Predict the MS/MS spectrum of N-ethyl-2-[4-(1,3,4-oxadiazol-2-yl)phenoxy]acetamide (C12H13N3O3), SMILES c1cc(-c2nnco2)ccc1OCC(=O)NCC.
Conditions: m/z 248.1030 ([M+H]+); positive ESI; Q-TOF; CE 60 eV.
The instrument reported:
[
65.0387|0.12
77.0389|0.02
90.0346|0.03
93.0339|0.55
120.0451|0.03
121.0287|1.00
]
Ion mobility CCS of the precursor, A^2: 158.5
